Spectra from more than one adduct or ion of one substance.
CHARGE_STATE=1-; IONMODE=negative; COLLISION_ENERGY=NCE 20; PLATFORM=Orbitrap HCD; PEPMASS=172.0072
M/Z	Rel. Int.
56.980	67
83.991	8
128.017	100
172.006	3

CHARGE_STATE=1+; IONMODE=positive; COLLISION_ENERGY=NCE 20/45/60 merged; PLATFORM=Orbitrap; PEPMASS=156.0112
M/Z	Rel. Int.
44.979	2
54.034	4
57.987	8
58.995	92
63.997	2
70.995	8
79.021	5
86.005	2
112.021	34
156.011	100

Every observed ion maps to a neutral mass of 173.0145 from 172.0072 as [M-H]-; 173.0145 from 156.0112 as [M+H-H2O]+.
formula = C6H7NO3S
fragments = from the [M+H-H2O]+ precursor, 112.021 C5H6NS+
smiles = OC(C)c1ncc(C(=O)O)s1
